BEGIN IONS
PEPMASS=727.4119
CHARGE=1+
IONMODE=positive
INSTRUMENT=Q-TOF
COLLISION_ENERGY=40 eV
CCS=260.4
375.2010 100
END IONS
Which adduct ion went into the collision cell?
[2M+Na]+
Based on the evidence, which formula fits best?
C17H28N4O4
